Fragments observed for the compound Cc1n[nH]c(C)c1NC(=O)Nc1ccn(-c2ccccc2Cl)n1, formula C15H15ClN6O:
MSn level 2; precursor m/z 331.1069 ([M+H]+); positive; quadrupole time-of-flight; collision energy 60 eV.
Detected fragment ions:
strong (>30%): 95.061 [C5H7N2+] 111.000 [C6H4Cl+] 117.058 131.061 132.068 138.067 [C6H8N3O+]
medium (5-30%): 69.045 [C3H5N2+] 121.040 [C6H5N2O+] 138.011 150.011 159.079 177.022 [C9H6ClN2+]
